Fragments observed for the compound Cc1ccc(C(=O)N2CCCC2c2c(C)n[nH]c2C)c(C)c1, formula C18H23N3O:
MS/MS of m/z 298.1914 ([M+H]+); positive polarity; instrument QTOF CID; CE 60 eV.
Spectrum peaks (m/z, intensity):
133.067	303
109.077	60
105.071	999
103.055	252
94.066	45
93.058	39
79.055	319
77.039	300
CCS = 178.4
